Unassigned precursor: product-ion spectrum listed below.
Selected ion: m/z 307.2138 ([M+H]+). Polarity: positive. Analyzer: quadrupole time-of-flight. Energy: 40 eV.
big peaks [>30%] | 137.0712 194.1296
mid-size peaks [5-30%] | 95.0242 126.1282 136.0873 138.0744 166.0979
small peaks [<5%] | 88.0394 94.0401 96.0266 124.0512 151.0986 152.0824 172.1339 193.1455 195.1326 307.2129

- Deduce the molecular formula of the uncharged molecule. C16H26N4O2
- What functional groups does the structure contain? amide; lactam; pyrazole
- Proposed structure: CC(C)CC1C(=O)NCCCN1C(=O)c1ccn(C(C)C)n1
